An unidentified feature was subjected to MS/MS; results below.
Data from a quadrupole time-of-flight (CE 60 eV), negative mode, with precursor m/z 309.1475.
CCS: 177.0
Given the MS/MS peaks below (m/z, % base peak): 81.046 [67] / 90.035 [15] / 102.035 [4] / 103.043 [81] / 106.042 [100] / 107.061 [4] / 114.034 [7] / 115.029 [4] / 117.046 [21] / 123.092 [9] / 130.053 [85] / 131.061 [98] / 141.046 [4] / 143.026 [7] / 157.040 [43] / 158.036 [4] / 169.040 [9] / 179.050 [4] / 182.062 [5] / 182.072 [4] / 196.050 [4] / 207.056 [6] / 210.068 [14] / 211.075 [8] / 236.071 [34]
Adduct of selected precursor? [M-H]-. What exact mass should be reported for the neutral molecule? 310.1542. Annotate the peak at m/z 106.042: C5H4N3-. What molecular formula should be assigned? C16H18N6O. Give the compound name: 3-methyl-1-(propan-2-yl)-N-[3-(2H-1,2,3-triazol-4-yl)phenyl]-1H-pyrazole-4-carboxamide. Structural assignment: Cc1nn(C(C)C)cc1C(=O)Nc1cccc(-c2cn[nH]n2)c1.
